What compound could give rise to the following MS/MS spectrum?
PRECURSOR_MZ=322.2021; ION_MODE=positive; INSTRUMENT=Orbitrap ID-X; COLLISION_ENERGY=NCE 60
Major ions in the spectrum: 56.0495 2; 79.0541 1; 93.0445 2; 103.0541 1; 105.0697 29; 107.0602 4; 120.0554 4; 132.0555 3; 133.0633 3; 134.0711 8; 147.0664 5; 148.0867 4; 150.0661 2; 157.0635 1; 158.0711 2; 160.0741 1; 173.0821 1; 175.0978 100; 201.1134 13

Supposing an [M+H]+ ion, M works out to 322.2021 - 1.0073 = 321.1948 Da.
Tolerance 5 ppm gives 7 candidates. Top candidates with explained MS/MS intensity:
C11H27N7O2S +0.4 ppm, 2%
C19H23N5 -1.6 ppm, 99%
C18H27NO4 +2.5 ppm, 18%
C16H29F2NOS +3.2 ppm, 2%
C19H23N5 accounts for m/z 175.0978 as C9H11N4+, something the runner-up C18H27NO4 cannot do.
Consensus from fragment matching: C19H23N5 (-1.6 ppm error, RDBE 11).
Formulas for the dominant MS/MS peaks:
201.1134 C11H13N4+, loss of C8H11N
175.0978 C9H11N4+, loss of C10H13N
147.0664 C7H7N4+, loss of C12H17N
134.0711 C7H8N3+, loss of C12H16N2
105.0697 C8H9+, loss of C11H15N5
Candidate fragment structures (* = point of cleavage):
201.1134 *CCN(CC*)c1nccn2nc(C)cc12
147.0664 *N(*)c1nccn2nc(C)cc12
134.0711 *c1nccn2nc(C)cc12
105.0697 *CCc1ccccc1
Result: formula C19H23N5, SMILES Cc1cc2c(N3CCN(CCc4ccccc4)CC3)nccn2n1
